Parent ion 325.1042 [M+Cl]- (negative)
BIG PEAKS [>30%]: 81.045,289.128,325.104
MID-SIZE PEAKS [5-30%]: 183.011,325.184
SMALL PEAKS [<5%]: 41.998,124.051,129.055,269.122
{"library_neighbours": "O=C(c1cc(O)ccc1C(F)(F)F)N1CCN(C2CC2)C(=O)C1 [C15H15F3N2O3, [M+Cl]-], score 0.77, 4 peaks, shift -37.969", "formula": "C12H17F3N4O", "precursor_ion": "C12H17ClF3N4O-", "fragments": "289.128 C12H16F3N4O-; 124.051 C5H6N3O-; 81.045 C4H5N2-", "neutral_losses": "ClH (hydrogen chloride) to 289.128", "smiles": "C1CN(CC(F)(F)F)CCC1NC(=O)c1cnc(C)[nH]1", "instrument": "Orbitrap ID-X", "collision_energy": "NCE 15/20/60 merged"}
